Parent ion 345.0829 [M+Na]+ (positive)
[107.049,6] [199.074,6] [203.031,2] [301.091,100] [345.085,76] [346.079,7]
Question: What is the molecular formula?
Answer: C16H13F3N2O2
Question: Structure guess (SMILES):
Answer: Fc1cc(C=Cc2ncc(C(=O)O)c(C(C)C)n2)cc(F)c1F
Question: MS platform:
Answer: Bruker timsTOF Pro 2
Question: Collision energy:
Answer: 20/60 eV combined
Question: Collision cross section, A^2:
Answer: 193.4
